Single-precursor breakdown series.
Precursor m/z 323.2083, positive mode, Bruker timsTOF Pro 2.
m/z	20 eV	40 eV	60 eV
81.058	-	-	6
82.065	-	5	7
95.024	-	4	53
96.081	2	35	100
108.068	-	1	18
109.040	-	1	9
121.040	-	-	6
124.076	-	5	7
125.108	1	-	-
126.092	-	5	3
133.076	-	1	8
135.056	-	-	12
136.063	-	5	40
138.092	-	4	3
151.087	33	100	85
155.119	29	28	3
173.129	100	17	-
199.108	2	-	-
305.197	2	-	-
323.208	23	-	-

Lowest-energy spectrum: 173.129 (C8H17N2O2+) on top. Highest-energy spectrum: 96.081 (C6H10N+) on top.
{"adduct": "[M+H]+", "formula": "C16H26N4O3", "smiles": "C(=O)(CC1(O)CCCN(C(=O)c2c[nH]nc2C(C)(C)C)C1)NC"}
